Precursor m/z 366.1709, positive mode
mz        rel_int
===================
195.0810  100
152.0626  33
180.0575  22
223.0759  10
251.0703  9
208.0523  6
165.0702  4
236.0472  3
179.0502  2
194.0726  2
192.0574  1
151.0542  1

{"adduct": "[M+H]+", "candidate_formulas": "C22H23NO4 (+2.5 ppm), C13H28N5O3PS (-3.9 ppm), C20H20FN5O (-4.3 ppm), C12H22ClF2N9 (-5.1 ppm), C13H22F3N7S (+7.3 ppm); 63 CHNOPSFCl formulas within 10 ppm", "formula": "C22H23NO4", "fragments": "251.0703 C16H11O3+; 223.0759 C15H11O2+; 208.0523 C14H8O2+; 195.0810 C14H11O+; 180.0575 C13H8O+; 165.0702 C13H9+", "smiles": "COc1ccc2c(-c3ccccc3)c(C(=O)NC(C)C3CCCO3)oc2c1", "instrument": "Bruker timsTOF Pro 2", "collision_energy": "60 eV", "ccs": "189.5"}
